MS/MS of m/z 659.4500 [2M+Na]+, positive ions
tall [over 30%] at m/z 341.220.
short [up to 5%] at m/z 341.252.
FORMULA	C19H30N2O2
FRAGMENTS	341.220 C19H30N2NaO2+
INSTRUMENT	Bruker timsTOF Pro 2
COLLISION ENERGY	20 eV
CCS	257.9
